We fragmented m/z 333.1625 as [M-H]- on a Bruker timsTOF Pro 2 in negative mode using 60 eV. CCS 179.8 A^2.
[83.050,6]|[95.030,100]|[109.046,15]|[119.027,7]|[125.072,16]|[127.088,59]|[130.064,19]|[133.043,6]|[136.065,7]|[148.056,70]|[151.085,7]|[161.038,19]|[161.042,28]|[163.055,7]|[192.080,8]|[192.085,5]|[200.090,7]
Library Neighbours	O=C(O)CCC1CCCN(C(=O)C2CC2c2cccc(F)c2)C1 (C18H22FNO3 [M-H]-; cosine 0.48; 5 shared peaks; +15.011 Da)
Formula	C18H23FN2O3
Smiles	CC(CC(=O)O)N1CCN(C(=O)C2(c3cccc(F)c3)CC2)CC1
